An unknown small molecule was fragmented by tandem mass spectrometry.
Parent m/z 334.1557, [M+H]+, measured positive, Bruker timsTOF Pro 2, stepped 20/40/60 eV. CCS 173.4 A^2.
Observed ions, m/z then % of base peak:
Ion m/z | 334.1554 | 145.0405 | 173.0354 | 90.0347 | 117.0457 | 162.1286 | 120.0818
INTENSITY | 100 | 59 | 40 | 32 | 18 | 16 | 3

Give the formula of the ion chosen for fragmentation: C20H20N3O2+
Neutral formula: C20H19N3O2
rdbe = 13
Proposed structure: C(=O)(c1n[nH]c(=O)c2ccccc12)N1CCCC(C)c2ccccc21
Best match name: 4-(5-methyl-2,3,4,5-tetrahydro-1H-1-benzazepine-1-carbonyl)-1,2-dihydrophthalazin-1-one
